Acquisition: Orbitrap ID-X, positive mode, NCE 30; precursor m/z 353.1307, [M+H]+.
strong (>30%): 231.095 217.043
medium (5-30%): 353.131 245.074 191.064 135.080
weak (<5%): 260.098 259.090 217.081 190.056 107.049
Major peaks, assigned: 231.095 C13H15N2S+; 217.043 C11H9N2OS+; 191.064 C10H11N2S+. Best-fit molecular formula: C20H20N2O2S. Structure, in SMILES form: CCC(Oc1ccccc1)C(=O)Nc1nc(-c2ccccc2)c(C)s1. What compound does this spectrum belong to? N-(5-methyl-4-phenyl-1,3-thiazol-2-yl)-2-phenoxybutanamide.
